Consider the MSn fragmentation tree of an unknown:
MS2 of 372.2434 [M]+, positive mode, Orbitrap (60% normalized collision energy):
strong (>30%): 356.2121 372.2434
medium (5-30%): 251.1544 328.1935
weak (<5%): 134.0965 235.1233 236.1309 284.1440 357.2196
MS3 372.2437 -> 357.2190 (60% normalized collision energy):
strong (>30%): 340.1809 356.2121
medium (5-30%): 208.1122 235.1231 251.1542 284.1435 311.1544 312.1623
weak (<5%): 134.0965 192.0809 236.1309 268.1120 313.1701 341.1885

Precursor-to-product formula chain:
C25H30N3+ -(CH3)-> C24H27N3+
formula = C25H30N3+
name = Gentian violet cation
smiles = CN(C)c1ccc(C(=C2C=CC(=[N+](C)C)C=C2)c2ccc(N(C)C)cc2)cc1
